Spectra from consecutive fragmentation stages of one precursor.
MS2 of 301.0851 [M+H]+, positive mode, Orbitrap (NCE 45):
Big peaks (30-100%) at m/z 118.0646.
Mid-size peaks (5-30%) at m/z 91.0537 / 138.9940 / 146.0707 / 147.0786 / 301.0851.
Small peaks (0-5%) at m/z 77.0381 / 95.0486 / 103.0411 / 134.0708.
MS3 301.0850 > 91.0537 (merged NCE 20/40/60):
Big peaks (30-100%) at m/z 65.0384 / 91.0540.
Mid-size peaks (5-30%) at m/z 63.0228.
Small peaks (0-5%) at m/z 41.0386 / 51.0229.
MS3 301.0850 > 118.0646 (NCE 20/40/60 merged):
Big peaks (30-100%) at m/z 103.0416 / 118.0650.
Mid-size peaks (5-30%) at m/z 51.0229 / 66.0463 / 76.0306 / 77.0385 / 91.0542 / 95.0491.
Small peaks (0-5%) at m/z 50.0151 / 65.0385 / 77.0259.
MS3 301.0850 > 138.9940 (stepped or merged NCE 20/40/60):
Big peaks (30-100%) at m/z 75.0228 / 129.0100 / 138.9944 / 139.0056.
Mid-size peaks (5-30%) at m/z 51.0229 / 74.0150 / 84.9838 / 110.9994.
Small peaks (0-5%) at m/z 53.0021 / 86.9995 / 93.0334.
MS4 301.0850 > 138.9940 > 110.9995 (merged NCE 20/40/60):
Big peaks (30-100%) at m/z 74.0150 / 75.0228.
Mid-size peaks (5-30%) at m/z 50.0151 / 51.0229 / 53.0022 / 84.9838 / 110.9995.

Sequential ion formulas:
C15H14ClN4O+ -(C7H6ClN3O)-> C8H8N+
C15H14ClN4O+ -(C8H10N4)-> C7H4ClO+ -(CO)-> C6H4Cl+
Formula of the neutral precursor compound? C15H13ClN4O. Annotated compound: 3-CHLORO-N-[(1-METHYL-1H-1,2,3-BENZOTRIAZOL-5-YL)METHYL]BENZAMIDE. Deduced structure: n1(C)nnc2cc(CNC(=O)c3cccc(Cl)c3)ccc21.
